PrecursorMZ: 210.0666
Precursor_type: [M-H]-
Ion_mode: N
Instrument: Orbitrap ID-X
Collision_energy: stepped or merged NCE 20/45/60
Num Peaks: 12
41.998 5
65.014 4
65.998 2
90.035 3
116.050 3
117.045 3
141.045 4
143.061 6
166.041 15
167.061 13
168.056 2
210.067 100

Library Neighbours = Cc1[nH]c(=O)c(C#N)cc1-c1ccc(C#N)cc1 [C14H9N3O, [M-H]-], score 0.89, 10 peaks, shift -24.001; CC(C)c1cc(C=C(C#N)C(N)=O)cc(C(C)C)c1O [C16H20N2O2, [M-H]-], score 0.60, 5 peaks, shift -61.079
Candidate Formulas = C7H9F4N3 (+2.9 ppm), C12H9N3O (-3.2 ppm)
Formula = C12H9N3O
Precursor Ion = C12H8N3O-
Fragments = 167.061 C11H7N2-, 166.041 C10H4N3-, 143.061 C9H7N2-, 141.045 C9H5N2-, 117.045 C7H5N2-, 41.998 CNO-
Rdbe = 10
Class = Pyridines and derivatives / Bipyridines and oligopyridines
Smiles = Cc1[nH]c(=O)c(C#N)cc1-c1ccncc1
Name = milrinone
